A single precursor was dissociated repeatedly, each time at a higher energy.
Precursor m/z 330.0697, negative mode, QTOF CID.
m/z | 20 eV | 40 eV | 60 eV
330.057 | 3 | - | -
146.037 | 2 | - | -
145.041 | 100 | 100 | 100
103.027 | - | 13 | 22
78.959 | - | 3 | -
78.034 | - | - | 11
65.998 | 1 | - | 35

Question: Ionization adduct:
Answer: [M-H]-
Question: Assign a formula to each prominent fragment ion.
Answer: 145.041 C8H5N2O-, 78.034 C5H4N-, 65.998 C3NO-
Question: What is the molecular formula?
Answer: C16H11F2N3O3
Question: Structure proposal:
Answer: c1c(NC(=O)c2cc(-c3ccncc3)on2)cc(F)c(OC)c1F
Question: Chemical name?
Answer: N-(3,5-difluoro-4-methoxyphenyl)-5-(pyridin-4-yl)-1,2-oxazole-3-carboxamide
